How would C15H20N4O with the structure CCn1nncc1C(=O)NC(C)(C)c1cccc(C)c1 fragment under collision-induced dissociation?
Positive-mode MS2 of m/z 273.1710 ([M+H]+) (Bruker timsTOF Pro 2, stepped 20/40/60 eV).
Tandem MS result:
**HIGH [>30%]** 141.0777 [C5H9N4O+]
**MID [5-30%]** 68.0137, 85.0401, 105.0704, 113.0462 [C3H5N4O+], 133.1017 [C10H13+], 273.1712 [C15H21N4O+]
**LOW [<5%]** 96.0196 [C3H2N3O+]
